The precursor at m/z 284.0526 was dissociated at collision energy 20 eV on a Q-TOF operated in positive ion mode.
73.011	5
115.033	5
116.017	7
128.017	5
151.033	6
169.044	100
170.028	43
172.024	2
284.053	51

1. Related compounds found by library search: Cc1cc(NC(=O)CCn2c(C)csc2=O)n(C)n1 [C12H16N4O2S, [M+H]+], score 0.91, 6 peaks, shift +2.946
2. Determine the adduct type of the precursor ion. [M+H]+
3. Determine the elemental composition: C11H13N3O2S2
4. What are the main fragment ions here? 169.044 C7H9N2OS+; 151.033 C7H7N2S+; 128.017 C5H6NOS+; 116.017 C4H6NOS+; 115.033 C4H7N2S+; 73.011 C3H5S+
5. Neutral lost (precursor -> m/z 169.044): C4H5NOS
6. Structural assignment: C(Cn1c(C)csc1=O)c1nc(C2CSC2)no1
7. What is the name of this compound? 4-methyl-3-{2-[3-(thietan-3-yl)-1,2,4-oxadiazol-5-yl]ethyl}-2,3-dihydro-1,3-thiazol-2-one
